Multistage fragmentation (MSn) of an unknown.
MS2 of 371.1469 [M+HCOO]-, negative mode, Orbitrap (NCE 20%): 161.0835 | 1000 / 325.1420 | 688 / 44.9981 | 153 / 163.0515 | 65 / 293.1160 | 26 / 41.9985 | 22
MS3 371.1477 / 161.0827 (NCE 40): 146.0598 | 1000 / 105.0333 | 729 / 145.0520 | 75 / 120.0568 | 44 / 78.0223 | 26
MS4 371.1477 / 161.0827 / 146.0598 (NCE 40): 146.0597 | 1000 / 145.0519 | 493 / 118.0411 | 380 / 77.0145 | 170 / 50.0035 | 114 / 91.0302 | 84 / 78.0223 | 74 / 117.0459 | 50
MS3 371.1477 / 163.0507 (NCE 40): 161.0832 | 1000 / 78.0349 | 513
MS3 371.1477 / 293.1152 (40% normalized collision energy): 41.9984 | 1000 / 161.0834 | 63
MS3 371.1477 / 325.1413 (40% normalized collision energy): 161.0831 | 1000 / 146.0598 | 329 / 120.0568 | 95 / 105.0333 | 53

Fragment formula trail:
C17H19N6O4-, minus C9H10N2O4 gives C8H9N4-, minus CH3 gives C7H6N4-
C17H19N6O4-, minus C9H12N4O2 gives C8H7N2O2-
C17H19N6O4-, minus C2H6O3 gives C15H13N6O-
C17H19N6O4-, minus CH2O2 gives C16H17N6O2-
- Candidate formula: C16H18N6O2
- Best-matching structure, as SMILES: COc1ncccc1CNC(=O)Nc1cnc2c(c1)c(C)nn2C
